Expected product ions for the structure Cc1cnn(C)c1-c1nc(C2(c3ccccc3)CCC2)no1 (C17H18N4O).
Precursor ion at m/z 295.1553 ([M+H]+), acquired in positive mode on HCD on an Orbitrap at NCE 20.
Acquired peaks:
m/z:97.0758 | intensity:55 / m/z:123.0551 | intensity:29 / m/z:131.0854 | intensity:110 / m/z:165.0769 | intensity:1000 / m/z:295.1556 | intensity:114
